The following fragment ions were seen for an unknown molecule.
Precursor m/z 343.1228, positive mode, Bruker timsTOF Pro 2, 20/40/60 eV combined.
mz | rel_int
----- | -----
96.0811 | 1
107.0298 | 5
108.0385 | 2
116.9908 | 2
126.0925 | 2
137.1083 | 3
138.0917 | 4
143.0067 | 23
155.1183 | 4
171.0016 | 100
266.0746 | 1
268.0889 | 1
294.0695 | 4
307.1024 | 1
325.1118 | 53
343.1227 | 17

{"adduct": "[M+H]+", "formula": "C16H20ClFN2O3", "groups": "amide, alcohol, benzene ring, piperidine, aryl fluoride, aryl chloride", "smiles": "CNC(=O)CC1(O)CCCN(C(=O)c2ccc(C)c(Cl)c2F)C1", "name": "2-[1-(3-chloro-2-fluoro-4-methylbenzoyl)-3-hydroxypiperidin-3-yl]-N-methylacetamide"}
